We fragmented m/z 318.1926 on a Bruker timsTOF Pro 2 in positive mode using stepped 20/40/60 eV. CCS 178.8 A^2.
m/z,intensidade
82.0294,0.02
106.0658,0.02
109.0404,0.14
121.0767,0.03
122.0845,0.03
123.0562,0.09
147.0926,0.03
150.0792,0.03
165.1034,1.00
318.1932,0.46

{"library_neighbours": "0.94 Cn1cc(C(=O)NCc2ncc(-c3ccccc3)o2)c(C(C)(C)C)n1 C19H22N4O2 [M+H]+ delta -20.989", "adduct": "[M+H]+", "neutral_mass": "317.1852", "formula": "C16H23N5O2", "precursor_ion": "C16H24N5O2+", "fragments": "165.1034 C9H13N2O+; 123.0562 C6H7N2O+; 109.0404 C5H5N2O+", "rdbe": "8", "smiles": "Cc1noc(C2CCN(C(=O)c3cn(C)nc3C(C)(C)C)C2)n1"}
